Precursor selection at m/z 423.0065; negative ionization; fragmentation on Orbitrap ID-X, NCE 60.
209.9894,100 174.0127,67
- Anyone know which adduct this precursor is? [M+Cl]-
- What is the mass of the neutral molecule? 388.0372
- Formula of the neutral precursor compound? C15H12ClF3N4OS
- Suggested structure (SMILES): O=C(Nc1cnc(-c2ccc(Cl)s2)nc1)N1CC2CC2(C(F)(F)F)C1
